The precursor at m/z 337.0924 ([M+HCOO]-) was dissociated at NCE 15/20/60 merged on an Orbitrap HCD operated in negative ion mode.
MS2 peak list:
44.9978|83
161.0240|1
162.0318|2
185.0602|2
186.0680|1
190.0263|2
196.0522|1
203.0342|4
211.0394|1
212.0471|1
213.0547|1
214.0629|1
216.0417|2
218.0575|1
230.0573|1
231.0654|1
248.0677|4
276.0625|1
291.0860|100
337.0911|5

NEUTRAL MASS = 292.0947
FRAGMENTS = 291.0860 C15H15O6-, 248.0677 C13H12O5-, 203.0342 C11H7O4-, 44.9978 CHO2-
FORMULA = C15H16O6
GROUPS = lactone, phenol, alcohol, methoxy, benzene ring
NAME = Altenuene
SMILES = COc1cc(O)c2c(c1)C1=CC(O)C(O)CC1(C)OC2=O
